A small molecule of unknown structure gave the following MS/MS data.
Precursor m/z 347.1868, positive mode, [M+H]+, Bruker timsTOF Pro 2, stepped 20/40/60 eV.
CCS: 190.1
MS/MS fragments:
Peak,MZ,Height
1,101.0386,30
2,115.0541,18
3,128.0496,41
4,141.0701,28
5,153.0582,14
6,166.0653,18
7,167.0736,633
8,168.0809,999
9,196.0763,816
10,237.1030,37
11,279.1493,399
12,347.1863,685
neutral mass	346.1794
precursor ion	C21H23N4O+
fragments	279.1493 C18H19N2O+, 196.0763 C13H10NO+, 168.0809 C12H10N+, 167.0736 C12H9N+, 128.0496 C9H6N+
formula	C21H22N4O
rdbe	13
groups	amide, benzene ring, pyridine, piperidine, imidazole
smiles	C1(n2ccnc2)CCCN(C(=O)c2cc(C3CC3)nc3ccccc23)C1
